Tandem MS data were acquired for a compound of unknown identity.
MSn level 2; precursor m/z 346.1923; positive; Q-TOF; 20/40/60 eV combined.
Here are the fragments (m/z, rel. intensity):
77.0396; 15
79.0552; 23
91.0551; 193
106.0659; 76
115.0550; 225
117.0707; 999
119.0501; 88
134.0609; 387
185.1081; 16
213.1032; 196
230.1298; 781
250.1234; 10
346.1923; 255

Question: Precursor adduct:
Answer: [M+H]+
Question: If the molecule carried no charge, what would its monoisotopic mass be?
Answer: 345.1841
Question: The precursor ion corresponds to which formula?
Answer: C22H24N3O+
Question: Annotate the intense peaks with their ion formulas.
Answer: 230.1298 C13H16N3O+; 213.1032 C13H13N2O+; 134.0609 C8H8NO+; 119.0501 C8H7O+; 117.0707 C9H9+; 115.0550 C9H7+; 106.0659 C7H8N+; 91.0551 C7H7+
Question: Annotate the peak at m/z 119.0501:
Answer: C8H7O+
Question: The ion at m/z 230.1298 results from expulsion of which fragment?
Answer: C9H8
Question: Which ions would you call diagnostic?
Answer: 91.0551 = benzyl/tropylium
Question: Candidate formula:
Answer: C22H23N3O
Question: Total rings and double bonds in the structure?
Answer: 13
Question: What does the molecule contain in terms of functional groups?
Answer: amide; benzene ring; pyrazole
Question: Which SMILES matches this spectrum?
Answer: Cc1cc(C)n(Cc2cccc(C(=O)NC3CCc4ccccc43)c2)n1
Question: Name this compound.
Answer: N-(2,3-dihydro-1H-inden-1-yl)-3-[(3,5-dimethyl-1H-pyrazol-1-yl)methyl]benzamide
